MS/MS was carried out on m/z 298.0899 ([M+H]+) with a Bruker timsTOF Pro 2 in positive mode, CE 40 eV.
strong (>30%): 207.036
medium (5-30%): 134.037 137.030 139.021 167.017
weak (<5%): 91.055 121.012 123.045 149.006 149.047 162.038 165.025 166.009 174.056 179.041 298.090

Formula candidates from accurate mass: C17H15NO2S (+0.9 ppm), C9H19N3O4S2 (+3.1 ppm), C14H17Cl2N3 (+9.0 ppm), C9H12ClN9O (-9.1 ppm); 42 CHNOPSFCl formulas within 10 ppm. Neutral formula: C17H15NO2S. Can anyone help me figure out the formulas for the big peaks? 207.036 C10H9NO2S+. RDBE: 11. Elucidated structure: Oc1ccc(-c2csc(CCc3ccccc3)n2)c(O)c1.
